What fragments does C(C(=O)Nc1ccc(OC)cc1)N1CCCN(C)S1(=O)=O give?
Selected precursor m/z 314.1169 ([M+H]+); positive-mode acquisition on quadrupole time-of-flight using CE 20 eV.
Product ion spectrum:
Peak m/z	Abund	Annotation
99.092	0.023	C5H11N2+
101.108	0.226	C5H13N2+
136.076	0.039	C8H10NO+
163.054	1.000
165.050	0.056
207.114	0.032	C11H15N2O2+
314.118	0.397	C13H20N3O4S+
